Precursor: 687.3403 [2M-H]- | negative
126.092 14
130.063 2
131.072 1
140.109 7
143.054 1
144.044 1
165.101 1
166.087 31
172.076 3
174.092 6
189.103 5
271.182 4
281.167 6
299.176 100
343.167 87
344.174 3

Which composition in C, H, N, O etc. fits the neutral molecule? C19H24N2O4
PRECURSOR_FORMULA: C38H47N4O8-
Major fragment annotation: 343.167 C19H23N2O4-; 299.176 C18H23N2O2-; 281.167 C18H21N2O-; 189.103 C11H13N2O-; 174.092 C11H12NO-; 166.087 C9H12NO2-; 140.109 C8H14NO-; 126.092 C7H12NO-
Functional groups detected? carboxylic acid, amide, lactam, benzene ring
Candidate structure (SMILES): O=C(O)c1cccc2c1CN(C(=O)CN1CCCCCCC1=O)CC2
Which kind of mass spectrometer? Bruker timsTOF Pro 2
Which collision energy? 60 eV
Collision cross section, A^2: 255.2
